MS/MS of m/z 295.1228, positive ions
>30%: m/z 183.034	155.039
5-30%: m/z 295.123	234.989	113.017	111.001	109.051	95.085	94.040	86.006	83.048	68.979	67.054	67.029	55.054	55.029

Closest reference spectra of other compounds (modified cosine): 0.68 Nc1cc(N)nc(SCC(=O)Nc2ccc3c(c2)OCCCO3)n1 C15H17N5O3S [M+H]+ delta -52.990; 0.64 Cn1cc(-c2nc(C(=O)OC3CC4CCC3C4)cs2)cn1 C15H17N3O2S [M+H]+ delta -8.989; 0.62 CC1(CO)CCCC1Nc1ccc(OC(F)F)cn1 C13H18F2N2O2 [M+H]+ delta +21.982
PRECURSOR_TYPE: [M+H]+
Possible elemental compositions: C13H15F5N2 (-0.1 ppm), C13H24ClO3P (+1.2 ppm), C13H18N4O2S (+1.6 ppm), C18H15FN2O (-4.5 ppm), C8H19ClN8S (+4.5 ppm); 16 CHNOPSFCl formulas within 5 ppm
Molecular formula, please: C13H18N4O2S
Major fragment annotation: 183.034 C6H7N4OS+; 155.039 C5H7N4S+; 95.085 C7H11+; 67.054 C5H7+; 55.054 C4H7+
Tentative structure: CC1CC(Nc2ncc3c(n2)SCC(=O)N3)CCC1O
MS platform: Orbitrap ID-X, MSn scans merged into one pseudo-MS2
CE: NCE 20/30/40/60 merged
